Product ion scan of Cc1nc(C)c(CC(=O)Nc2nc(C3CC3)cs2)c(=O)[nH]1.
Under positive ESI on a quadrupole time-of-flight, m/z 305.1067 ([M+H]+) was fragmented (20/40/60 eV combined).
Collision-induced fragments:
m/e;int
80.050;2
82.066;5
96.045;19
99.027;4
113.017;10
137.071;65
141.049;100
165.066;37
305.107;6
